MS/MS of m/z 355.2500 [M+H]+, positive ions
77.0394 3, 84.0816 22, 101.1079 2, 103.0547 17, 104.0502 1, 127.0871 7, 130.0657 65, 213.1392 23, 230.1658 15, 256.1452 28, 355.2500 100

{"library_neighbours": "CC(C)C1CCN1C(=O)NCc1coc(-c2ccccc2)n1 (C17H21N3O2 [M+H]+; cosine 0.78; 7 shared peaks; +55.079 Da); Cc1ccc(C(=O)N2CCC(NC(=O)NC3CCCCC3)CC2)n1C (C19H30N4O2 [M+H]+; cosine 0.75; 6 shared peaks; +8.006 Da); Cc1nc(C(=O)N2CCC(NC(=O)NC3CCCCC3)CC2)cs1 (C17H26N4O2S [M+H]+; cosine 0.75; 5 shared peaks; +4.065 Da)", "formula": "C21H30N4O", "groups": "tertiary amine; nitrile; urea; benzene ring; piperidine", "name": "3-{1-[1-(3-cyanophenyl)ethyl]piperidin-4-yl}-1-cyclohexylurea", "smiles": "CC(c1cccc(C#N)c1)N1CCC(NC(=O)NC2CCCCC2)CC1", "instrument": "Bruker timsTOF Pro 2", "collision_energy": "20/40/60 eV combined", "ccs": "191.4"}
